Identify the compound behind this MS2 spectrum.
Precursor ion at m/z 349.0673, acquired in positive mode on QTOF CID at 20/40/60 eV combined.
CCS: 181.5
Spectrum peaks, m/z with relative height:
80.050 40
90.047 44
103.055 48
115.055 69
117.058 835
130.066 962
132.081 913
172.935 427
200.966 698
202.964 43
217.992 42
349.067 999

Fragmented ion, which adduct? [M+H]+
What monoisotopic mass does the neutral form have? 348.0586
Q: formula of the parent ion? C15H18BrN4O+
Identify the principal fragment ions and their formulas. 132.081 C9H10N+, 130.066 C9H8N+, 117.058 C8H7N+
Label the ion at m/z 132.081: C9H10N+
Precursor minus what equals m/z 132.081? C6H8BrN3O
Neutral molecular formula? C15H17BrN4O
How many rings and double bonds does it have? 9
Present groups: amide; pyridine; pyrazole; aryl bromide
Give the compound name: 4-bromo-N-[cyclopropyl(pyridin-3-yl)methyl]-1-ethyl-1H-pyrazole-3-carboxamide
Molecular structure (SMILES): N(C(=O)c1nn(CC)cc1Br)C(c1cccnc1)C1CC1
